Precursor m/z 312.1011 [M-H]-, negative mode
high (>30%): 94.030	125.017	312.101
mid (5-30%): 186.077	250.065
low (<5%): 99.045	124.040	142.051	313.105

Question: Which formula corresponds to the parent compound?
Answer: C15H20ClNO4
Question: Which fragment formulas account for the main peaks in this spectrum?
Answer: 250.065 C13H13ClNO2-, 186.077 C8H12NO4-, 125.017 C7H6Cl-, 94.030 C5H4NO-
Question: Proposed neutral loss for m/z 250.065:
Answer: C2H6O2
Question: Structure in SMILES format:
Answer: O=C(Cc1ccc(Cl)cc1)NCC1(OCCO)CCOC1
Question: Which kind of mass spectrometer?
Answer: Bruker timsTOF Pro 2
Question: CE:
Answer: stepped 20/40/60 eV
Question: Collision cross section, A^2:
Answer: 182.7
